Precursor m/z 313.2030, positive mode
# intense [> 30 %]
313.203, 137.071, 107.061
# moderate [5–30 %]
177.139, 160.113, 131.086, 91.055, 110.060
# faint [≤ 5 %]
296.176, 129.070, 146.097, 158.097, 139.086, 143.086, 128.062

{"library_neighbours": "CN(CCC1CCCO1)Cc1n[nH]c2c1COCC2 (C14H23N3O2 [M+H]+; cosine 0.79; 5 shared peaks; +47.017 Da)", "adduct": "[M+H]+", "candidate_formulas": "C18H24N4O (+2.3 ppm), C17H29ClN2O (-3.6 ppm), C11H21FN10 (+7.2 ppm); 20 CHNOPSFCl formulas within 10 ppm", "formula": "C18H24N4O", "diagnostic_ions": "91.055 = benzyl/tropylium", "name": "1-[(3R,4R)-4-phenyl-1-({1H,4H,6H,7H-pyrano[4,3-c]pyrazol-3-yl}methyl)pyrrolidin-3-yl]methanamine", "smiles": "NCC1CN(Cc2n[nH]c3c2COCC3)CC1c1ccccc1", "instrument": "Bruker timsTOF Pro 2", "collision_energy": "20/40/60 eV combined", "ccs": "180.0"}
